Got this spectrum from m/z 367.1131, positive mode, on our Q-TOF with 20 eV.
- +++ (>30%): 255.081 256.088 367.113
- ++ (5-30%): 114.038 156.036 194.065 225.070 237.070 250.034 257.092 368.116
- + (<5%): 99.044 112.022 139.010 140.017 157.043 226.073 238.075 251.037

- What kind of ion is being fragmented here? [M+H]+
- Candidate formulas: C17H19FN2O4S (+2.4 ppm), C13H25ClF2O5S (-5.8 ppm), C14H23O9P (-5.9 ppm), C16H27ClO3S2 (-8.7 ppm), C15H19N4O5P (-9.5 ppm); 132 CHNOPSFCl formulas within 10 ppm
- Which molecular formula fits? C17H19FN2O4S
- What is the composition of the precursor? C17H20FN2O4S+
- Product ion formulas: 250.034 C12H9FNO2S+
- Single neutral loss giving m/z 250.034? C5H11NO2
- Rings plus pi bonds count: 9
- Can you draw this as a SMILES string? Cc1nc(COc2ccc(F)cc2)sc1C(=O)NC1(CO)CCOC1
- Which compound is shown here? 2-[(4-fluorophenoxy)methyl]-N-[3-(hydroxymethyl)oxolan-3-yl]-4-methyl-1,3-thiazole-5-carboxamide
